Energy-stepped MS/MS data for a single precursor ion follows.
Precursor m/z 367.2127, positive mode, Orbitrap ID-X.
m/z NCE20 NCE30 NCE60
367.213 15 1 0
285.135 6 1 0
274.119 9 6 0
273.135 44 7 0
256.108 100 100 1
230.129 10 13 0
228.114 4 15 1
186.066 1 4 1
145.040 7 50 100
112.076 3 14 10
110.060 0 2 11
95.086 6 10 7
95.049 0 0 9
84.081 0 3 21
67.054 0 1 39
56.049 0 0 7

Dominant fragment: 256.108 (C14H14N3O2+) at low energy, 145.040 (C8H5N2O+) at high energy.
- Ion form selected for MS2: [M+H]+
- Can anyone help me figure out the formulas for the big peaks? 273.135 C14H17N4O2+; 256.108 C14H14N3O2+; 230.129 C13H16N3O+; 228.114 C13H14N3O+; 145.040 C8H5N2O+; 112.076 C6H10NO+; 110.060 C6H8NO+; 84.081 C5H10N+
- Write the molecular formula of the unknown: C21H26N4O2
- Assigned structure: O=C(NCCC1=CCCC1)N1CCC(c2nc(-c3ccccc3)no2)CC1
- Substance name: N-[2-(cyclopent-1-en-1-yl)ethyl]-4-(3-phenyl-1,2,4-oxadiazol-5-yl)piperidine-1-carboxamide
